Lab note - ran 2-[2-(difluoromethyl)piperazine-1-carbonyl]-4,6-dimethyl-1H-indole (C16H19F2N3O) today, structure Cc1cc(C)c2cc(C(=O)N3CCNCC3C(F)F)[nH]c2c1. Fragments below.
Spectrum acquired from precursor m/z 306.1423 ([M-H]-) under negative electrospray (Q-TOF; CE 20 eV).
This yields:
strong (>30%): 266.1299 [C16H16N3O-]
medium (5-30%): 144.0825 211.0872 [C13H11N2O-] 286.1350 [C16H17FN3O-]
weak (<5%): 95.0615 [C5H7N2-] 239.1195 [C15H15N2O-]
